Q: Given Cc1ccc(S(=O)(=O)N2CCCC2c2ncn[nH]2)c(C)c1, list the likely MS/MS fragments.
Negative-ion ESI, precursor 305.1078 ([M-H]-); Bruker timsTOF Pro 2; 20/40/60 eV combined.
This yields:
Abundant: 108.056, 305.108
Less abundant: 184.044, 120.057
Low abundance: 107.049
CCS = 166.6
